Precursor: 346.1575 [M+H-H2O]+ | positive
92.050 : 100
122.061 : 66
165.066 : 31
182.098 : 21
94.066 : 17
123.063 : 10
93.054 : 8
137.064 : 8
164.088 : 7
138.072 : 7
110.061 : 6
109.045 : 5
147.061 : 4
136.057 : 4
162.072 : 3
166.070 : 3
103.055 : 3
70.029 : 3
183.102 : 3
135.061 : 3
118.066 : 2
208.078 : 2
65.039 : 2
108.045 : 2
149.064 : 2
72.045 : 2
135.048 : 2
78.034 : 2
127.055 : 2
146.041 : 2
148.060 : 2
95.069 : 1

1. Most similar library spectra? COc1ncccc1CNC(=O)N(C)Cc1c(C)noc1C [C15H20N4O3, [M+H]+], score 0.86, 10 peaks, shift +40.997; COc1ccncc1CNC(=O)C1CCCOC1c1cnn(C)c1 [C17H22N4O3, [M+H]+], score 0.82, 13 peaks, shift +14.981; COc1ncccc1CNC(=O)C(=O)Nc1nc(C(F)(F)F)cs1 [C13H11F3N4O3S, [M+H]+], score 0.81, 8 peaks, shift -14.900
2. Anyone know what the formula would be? C18H25N3O3S
3. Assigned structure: C1CN(C(=O)C2CC2c2ccsc2)CCN1CC(=O)N1CCOCC1
4. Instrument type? Bruker timsTOF Pro 2
5. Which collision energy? 40 eV
6. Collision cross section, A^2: 183.1
